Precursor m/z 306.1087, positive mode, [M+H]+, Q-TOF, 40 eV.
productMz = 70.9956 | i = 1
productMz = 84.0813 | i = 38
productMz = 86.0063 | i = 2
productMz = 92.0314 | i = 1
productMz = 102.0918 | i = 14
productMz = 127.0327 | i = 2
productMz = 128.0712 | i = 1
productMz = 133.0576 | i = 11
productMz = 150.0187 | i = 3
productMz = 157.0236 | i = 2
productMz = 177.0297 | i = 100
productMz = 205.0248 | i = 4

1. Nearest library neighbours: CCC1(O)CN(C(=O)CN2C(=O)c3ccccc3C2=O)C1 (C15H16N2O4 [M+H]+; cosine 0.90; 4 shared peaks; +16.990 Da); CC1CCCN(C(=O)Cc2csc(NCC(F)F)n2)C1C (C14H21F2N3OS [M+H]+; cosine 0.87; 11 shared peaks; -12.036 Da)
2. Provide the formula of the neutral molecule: C12H17F2N3O2S
3. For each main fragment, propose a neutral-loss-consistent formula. 205.0248 C7H7F2N2OS+; 177.0297 C6H7F2N2S+; 102.0918 C5H12NO+; 84.0813 C5H10N+
4. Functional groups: amide, alcohol, piperidine, thiazole
5. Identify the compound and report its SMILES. O=C(Cc1csc(NCC(F)F)n1)N1CCCC(O)C1
